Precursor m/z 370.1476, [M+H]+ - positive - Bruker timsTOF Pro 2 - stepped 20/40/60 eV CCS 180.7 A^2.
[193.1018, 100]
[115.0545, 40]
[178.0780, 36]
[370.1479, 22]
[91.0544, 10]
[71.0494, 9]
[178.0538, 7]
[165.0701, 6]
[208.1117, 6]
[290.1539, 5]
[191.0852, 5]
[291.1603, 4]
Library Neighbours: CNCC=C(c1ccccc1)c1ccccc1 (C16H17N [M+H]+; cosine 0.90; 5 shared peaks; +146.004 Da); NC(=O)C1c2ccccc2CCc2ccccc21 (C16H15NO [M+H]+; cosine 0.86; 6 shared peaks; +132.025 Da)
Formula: C21H23NO3S
Precursor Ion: C21H24NO3S+
Fragments: 193.1018 C15H13+; 178.0780 C14H10+; 178.0538 C6H12NO3S+; 115.0545 C9H7+; 91.0544 C7H7+
Smiles: CS(=O)(=O)C1(C(=O)N2Cc3ccccc3C(c3ccccc3)C2)CCC1
